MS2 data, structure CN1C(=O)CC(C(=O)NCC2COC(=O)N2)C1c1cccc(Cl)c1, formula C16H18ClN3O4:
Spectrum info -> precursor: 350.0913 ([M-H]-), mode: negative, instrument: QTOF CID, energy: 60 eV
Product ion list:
30-100%: 98.0259 [C4H4NO2-]
5-30%: 86.0258 [C3H4NO2-]	96.0089 [C4H2NO2-]	134.0746	149.0158 [C9H6Cl-]	191.0138	234.0336 [C12H9ClNO2-]
0-5%: 235.0429
CCS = 182.3
